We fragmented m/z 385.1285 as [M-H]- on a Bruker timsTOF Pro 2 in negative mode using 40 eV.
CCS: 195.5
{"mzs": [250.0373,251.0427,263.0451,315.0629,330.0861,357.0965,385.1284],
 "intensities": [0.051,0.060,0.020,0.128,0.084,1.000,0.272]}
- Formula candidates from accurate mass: C20H17F3N4O (+0.9 ppm), C12H24FN4O7P (-2.3 ppm), C9H20ClF5N8O (-2.8 ppm), C14H28ClN2O6P (-4.1 ppm); 128 CHNOPSFCl formulas within 10 ppm
- Predicted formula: C20H17F3N4O
- Major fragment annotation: 357.0965 C18H12F3N4O-, 330.0861 C17H11F3N3O-, 315.0629 C16H8F3N3O-
- Which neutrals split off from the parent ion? C2H4 (ethylene) to 357.0965
- SMILES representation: O=c1c2ccc(C(F)(F)F)cc2nc2n1CCC2=Cc1ccnn1C1CCC1
